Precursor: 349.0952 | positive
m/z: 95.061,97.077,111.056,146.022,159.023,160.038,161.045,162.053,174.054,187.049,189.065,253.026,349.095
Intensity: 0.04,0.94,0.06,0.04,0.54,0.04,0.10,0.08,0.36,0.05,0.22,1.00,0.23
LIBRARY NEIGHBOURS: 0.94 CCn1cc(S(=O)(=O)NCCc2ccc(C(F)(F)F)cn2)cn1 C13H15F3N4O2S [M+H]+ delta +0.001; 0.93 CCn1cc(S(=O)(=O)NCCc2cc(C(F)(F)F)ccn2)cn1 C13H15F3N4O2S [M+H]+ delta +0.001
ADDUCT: [M+H]+
NEUTRAL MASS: 348.0868
CANDIDATE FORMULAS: C21H11F3N2 (+1.4 ppm), C13H15F3N4O2S (+3.3 ppm), C7H16Cl2F2N10 (-7.3 ppm), C8H18F2N6O3S2 (+8.4 ppm); 109 CHNOPSFCl formulas within 10 ppm
FORMULA: C13H15F3N4O2S
FRAGMENTS: 253.026 C8H8F3N2O2S+, 189.065 C8H8F3N2+, 174.054 C8H7F3N+, 162.053 C7H7F3N+, 97.077 C5H9N2+
GROUPS: sulfonamide, pyridine, pyrazole, trifluoromethyl
SMILES: Cc1c(S(=O)(=O)NCCc2ccc(C(F)(F)F)cn2)cnn1C
NAME: 1,5-dimethyl-N-{2-[5-(trifluoromethyl)pyridin-2-yl]ethyl}-1H-pyrazole-4-sulfonamide
INSTRUMENT: Bruker timsTOF Pro 2
COLLISION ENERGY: stepped 20/40/60 eV
CCS: 174.3
